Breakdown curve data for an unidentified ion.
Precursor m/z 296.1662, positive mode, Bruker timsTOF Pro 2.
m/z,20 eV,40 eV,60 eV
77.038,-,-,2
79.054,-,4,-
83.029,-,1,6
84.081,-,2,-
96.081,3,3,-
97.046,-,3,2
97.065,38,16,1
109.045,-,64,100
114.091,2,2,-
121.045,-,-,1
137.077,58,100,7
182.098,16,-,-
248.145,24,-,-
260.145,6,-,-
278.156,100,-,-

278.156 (C16H21FNO2+) rules the low-energy spectrum, and 109.045 (C7H6F+) rules the high-energy one.
Question: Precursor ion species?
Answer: [M+H]+
Question: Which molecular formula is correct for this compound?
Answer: C16H22FNO3
Question: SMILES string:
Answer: CC(C)(C(=O)NCC1(O)CCOCC1)c1cccc(F)c1
